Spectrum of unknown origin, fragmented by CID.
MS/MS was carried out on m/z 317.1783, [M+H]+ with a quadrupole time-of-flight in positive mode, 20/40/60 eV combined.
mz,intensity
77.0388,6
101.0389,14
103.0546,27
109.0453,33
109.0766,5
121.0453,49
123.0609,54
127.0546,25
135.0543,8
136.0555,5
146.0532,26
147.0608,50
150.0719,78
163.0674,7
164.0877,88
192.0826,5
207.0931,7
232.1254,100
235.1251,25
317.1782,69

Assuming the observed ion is [M+H]+, M is 317.1783 - 1.0073 = 316.1710 Da.
10 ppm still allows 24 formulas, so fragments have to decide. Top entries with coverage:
C14H22F2N4O2 -0.2 ppm, 60%
C17H21FN4O +3.4 ppm, 98%
C10H18F2N10 +8.3 ppm, 89%
Since C17H21FN4O explains more fragment intensity than any rival, it was chosen (+3.4 ppm, RDBE 9).
So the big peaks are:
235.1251 C13H16FN2O+, loss of C4H6N2
232.1254 C13H15FN3+, loss of C4H7NO
164.0877 C10H11FN+, loss of C7H11N3O
150.0719 C9H9FN+, loss of C8H13N3O
123.0609 C8H8F+, loss of C9H14N4O
121.0453 C8H6F+, loss of C9H16N4O
109.0453 C7H6F+, loss of C10H16N4O; fluorobenzyl
Assign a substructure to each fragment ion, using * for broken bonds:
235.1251 *CCNC(C(=O)NC1CC1)c1ccc(F)cc1
232.1254 *C(NCCn1cc(C)cn1)c1ccc(F)cc1
150.0719 *CCNC(*)c1ccc(F)cc1
109.0453 *C(*)c1ccc(F)cc1
Answer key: N-cyclopropyl-2-(4-fluorophenyl)-2-{[2-(4-methyl-1H-pyrazol-1-yl)ethyl]amino}acetamide (C17H21FN4O); SMILES N(C(=O)C(NCCn1cc(C)cn1)c1ccc(F)cc1)C1CC1
